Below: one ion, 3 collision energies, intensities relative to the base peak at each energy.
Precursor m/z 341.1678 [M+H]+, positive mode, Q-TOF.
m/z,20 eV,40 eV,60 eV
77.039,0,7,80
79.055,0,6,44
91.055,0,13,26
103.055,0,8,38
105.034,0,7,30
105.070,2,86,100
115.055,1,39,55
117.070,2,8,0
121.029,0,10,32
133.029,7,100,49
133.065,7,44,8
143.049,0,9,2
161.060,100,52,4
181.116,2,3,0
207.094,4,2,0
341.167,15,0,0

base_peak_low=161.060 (C10H9O2+); base_peak_high=105.070 (C8H9+)
{"formula": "C17H22F2N2O3", "smiles": "C=CCOc1ccccc1C(=O)N1CCN(CC(F)(F)CO)CC1"}
